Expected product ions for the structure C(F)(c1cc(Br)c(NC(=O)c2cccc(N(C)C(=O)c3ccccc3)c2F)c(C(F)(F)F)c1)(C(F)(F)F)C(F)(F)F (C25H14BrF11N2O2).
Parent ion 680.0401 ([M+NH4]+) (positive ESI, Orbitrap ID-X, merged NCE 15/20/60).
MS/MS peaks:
95.0489 21 | 105.0334 38 | 180.0807 23 | 208.0763 25 | 209.0839 100 | 241.0737 22 | 256.0771 30 | 274.0890 15
